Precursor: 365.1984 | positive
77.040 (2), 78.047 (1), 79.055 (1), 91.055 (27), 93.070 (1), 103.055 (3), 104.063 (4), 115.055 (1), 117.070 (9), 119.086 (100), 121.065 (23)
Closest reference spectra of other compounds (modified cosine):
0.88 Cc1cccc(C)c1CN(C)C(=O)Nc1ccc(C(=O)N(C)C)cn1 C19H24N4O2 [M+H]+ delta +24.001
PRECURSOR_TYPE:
[M+H]+
Formula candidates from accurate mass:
C13H26ClFN8O (+2.5 ppm), C12H26FN8O2P (+3.0 ppm), C21H24N4O2 (+3.3 ppm), C16H22F2N8 (-6.7 ppm); 46 CHNOPSFCl formulas within 10 ppm
Which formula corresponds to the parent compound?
C21H24N4O2
Major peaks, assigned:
121.065 C8H9O+; 119.086 C9H11+; 91.055 C7H7+
Functional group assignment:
amide; methoxy; benzene ring
Candidate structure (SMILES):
CCc1ccc(Cn2nnc(C(=O)NCc3cccc(OC)c3)c2C)cc1
Instrument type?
Bruker timsTOF Pro 2
Energy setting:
40 eV
